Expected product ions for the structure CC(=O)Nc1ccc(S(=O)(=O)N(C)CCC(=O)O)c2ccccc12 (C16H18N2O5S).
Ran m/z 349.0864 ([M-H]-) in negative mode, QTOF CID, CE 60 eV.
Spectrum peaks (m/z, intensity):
| m/z | rel. int. | ion |
|---|---|---|
| 63.9613 | 5 | O2S- |
| 64.9704 | 20 | HO2S- |
| 93.9964 | 12 | CH4NO2S- |
| 141.0582 | 9 |  |
| 142.0664 | 100 | C10H8N- |
| 166.0670 | 6 | C12H8N- |
| 168.0452 | 97 | C11H6NO- |
| 169.0776 | 15 |  |
| 170.0855 | 7 |  |
| 171.0924 | 11 |  |
| 183.0690 | 62 |  |
| 184.0404 | 6 |  |
| 184.0764 | 32 | C12H10NO- |
| 197.0713 | 10 |  |
| 211.0876 | 8 |  |
| 213.1044 | 25 |  |
CCS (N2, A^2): 170.3
